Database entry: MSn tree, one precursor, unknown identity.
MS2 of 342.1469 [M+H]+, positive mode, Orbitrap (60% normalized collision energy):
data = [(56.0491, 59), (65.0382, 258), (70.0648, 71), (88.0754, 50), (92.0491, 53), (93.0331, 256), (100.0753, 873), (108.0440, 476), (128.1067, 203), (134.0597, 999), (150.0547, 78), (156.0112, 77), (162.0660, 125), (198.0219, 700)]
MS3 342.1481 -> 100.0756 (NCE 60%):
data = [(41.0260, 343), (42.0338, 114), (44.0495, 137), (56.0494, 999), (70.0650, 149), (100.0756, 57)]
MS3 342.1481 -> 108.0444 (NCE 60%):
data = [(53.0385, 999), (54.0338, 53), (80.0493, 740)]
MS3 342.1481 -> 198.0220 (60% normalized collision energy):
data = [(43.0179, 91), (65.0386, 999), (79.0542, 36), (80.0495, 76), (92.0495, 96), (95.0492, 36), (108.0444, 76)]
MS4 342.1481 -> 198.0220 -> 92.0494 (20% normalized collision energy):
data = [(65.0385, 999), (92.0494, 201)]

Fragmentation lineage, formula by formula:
C15H24N3O4S+ -(C10H14N2O3S)-> C5H10NO+
C15H24N3O4S+ -(C7H16N2O)-> C8H8NO3S+ -(C2H2O3S)-> C6H6N+
1. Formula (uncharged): C15H23N3O4S
2. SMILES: c1(S(=O)(=O)NCCCN2CCOCC2)ccc(NC(C)=O)cc1
